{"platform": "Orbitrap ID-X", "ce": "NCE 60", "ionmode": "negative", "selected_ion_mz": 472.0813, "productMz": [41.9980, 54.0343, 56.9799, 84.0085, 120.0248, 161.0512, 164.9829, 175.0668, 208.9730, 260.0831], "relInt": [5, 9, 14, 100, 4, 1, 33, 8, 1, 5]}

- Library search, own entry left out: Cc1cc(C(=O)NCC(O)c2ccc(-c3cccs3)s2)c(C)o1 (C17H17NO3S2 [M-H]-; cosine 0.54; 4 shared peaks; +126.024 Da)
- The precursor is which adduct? [M+HCOO]-
- Determine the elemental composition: C21H18FN3O2S2
- Identify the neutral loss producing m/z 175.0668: C12H11NO4S2
- What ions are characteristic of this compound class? 41.9980 = cyanate
- Suggested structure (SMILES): Cn1nc(-c2ccc(F)cc2)cc1C(=O)NCC(O)c1ccc(-c2cccs2)s1
